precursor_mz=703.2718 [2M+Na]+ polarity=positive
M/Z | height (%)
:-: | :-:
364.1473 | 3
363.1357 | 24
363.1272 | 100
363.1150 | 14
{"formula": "C17H19F3N2O2", "instrument": "Bruker timsTOF Pro 2", "collision_energy": "40 eV", "ccs": "242.2"}
